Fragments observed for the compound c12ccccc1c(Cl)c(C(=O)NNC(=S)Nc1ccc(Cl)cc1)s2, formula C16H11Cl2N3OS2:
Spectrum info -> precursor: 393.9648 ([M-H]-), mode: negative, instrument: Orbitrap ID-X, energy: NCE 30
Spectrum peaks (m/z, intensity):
1) 151.0059(14)
2) 159.9716(35)
3) 166.9717(47)
4) 206.9777(10)
5) 224.9883(100)
6) 359.9758(7)
